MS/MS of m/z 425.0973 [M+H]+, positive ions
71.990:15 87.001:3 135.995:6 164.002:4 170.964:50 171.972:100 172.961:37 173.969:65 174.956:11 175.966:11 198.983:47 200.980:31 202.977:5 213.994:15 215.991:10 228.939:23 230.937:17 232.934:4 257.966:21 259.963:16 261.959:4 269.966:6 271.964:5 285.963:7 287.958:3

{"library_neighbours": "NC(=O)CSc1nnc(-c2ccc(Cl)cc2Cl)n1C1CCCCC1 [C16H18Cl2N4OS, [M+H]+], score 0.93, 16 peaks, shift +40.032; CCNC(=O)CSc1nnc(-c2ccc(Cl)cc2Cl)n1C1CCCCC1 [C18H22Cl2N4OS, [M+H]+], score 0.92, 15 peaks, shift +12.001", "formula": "C19H22Cl2N4OS", "fragments": "257.966 C9H6Cl2N3S+, 228.939 C8H3Cl2N2S+, 71.990 C2H2NS+", "smiles": "O=C(CSc1nnc(-c2ccc(Cl)cc2Cl)n1C1CCCCC1)NC1CC1", "name": "2-{[4-cyclohexyl-5-(2,4-dichlorophenyl)-4H-1,2,4-triazol-3-yl]sulfanyl}-N-cyclopropylacetamide", "instrument": "Bruker timsTOF Pro 2", "collision_energy": "60 eV", "ccs": "201.9"}
